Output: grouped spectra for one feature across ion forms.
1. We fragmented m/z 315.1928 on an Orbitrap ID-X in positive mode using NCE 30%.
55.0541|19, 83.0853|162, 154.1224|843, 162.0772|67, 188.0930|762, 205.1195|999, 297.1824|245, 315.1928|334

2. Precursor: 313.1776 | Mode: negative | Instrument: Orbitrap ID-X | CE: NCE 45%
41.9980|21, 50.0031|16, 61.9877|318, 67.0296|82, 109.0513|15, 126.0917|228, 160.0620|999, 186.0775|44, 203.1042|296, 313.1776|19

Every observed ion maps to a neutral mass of 314.1855 from 315.1928 as [M+H]+, 314.1849 from 313.1776 as [M-H]-.
1. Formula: C16H22N6O
2. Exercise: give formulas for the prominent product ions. from the [M-H]- precursor, 203.1042 C9H11N6-; 186.0775 C9H8N5-; 160.0620 C7H6N5-; 126.0917 C7H12NO-; 67.0296 C3H3N2-
3. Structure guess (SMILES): O=C(NCCNc1ccc(-n2cccn2)nn1)C1CCCCC1
